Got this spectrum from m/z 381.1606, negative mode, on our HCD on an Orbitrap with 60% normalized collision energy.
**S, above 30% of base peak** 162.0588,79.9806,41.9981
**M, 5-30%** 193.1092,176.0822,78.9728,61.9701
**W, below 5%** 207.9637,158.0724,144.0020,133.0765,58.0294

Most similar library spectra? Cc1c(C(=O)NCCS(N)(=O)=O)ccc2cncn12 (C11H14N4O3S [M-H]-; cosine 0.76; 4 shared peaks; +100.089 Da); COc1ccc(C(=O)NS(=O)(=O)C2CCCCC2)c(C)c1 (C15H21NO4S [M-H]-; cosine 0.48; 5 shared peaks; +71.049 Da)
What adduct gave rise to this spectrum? [M-H]-
Which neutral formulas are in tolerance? C17H32ClFN2S2 (-0.2 ppm), C17H26N4O4S (+1.0 ppm), C12H27ClN8O2S (+3.3 ppm), C12H26F4N4O3S (+4.5 ppm), C16H30O8S (+4.5 ppm); 44 CHNOPSFCl formulas within 5 ppm
Which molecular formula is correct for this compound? C17H26N4O4S
Major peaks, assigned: 193.1092 C9H13N4O-; 176.0822 C9H10N3O-; 162.0588 C6H12NO2S-; 79.9806 H2NO2S-; 78.9728 HNO2S-; 61.9701 NOS-; 58.0294 C2H4NO-; 41.9981 CNO-
In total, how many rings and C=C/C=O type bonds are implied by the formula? 7
Tentative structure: CC(=O)NCC1CCn2ncc(C(=O)NS(=O)(=O)C3CCCCC3)c2C1
